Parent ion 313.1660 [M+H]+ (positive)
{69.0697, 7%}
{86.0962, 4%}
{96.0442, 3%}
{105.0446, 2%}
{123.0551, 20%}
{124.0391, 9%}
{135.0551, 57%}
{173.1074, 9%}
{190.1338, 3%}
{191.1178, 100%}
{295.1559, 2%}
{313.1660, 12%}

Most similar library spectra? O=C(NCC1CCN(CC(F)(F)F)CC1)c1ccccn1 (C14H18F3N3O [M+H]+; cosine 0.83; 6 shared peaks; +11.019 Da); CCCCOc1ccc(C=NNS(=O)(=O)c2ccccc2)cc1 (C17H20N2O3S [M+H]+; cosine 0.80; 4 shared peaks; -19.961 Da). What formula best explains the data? C17H20N4O2. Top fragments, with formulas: 191.1178 C11H15N2O+, 190.1338 C11H16N3+, 173.1074 C11H13N2+, 135.0551 C7H7N2O+, 123.0551 C6H7N2O+, 86.0962 C5H12N+, 69.0697 C5H9+. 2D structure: c1ccc(C(=O)NCCCCCNC(=O)c2ccccn2)nc1. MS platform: Orbitrap ID-X. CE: NCE 30.
